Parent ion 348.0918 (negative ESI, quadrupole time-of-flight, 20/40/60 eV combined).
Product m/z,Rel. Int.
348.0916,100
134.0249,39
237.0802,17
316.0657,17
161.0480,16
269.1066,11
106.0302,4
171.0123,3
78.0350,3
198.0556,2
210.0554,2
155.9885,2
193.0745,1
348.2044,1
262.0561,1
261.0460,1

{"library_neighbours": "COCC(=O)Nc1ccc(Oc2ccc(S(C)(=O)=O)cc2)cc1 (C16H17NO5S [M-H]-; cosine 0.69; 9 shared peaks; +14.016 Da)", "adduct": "[M-H]-", "neutral_mass": "349.0984", "candidate_formulas": "C11H25Cl2N3O3S (-0.8 ppm), C17H19NO5S (+2.0 ppm), C17H16FNO6 (+8.3 ppm), C10H20FNO11 (-8.5 ppm); 85 CHNOPSFCl formulas within 10 ppm", "formula": "C17H19NO5S", "precursor_ion": "C17H18NO5S-", "fragments": "316.0657 C16H14NO4S-, 269.1066 C16H15NO3-, 161.0480 C9H7NO2-, 134.0249 C7H4NO2-, 106.0302 C6H4NO-", "groups": "amide; sulfone; methoxy; benzene ring", "smiles": "COC(C)C(=O)Nc1ccc(Oc2ccc(S(C)(=O)=O)cc2)cc1"}
